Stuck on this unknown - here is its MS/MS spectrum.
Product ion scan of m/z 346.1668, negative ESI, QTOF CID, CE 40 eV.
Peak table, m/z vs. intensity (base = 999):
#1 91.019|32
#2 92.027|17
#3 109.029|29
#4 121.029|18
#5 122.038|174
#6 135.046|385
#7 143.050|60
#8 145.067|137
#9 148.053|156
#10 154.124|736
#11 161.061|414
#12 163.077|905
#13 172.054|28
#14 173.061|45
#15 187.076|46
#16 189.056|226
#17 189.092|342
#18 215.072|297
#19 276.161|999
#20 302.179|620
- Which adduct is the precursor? [M-H]-
- Best-fit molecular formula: C19H25NO5
- Propose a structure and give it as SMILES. CC(C)(C)CN1C(=O)CCC(C(=O)O)C1c1cccc2c1OCCO2
- Proper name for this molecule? 2-(2,3-dihydro-1,4-benzodioxin-5-yl)-1-(2,2-dimethylpropyl)-6-oxopiperidine-3-carboxylic acid
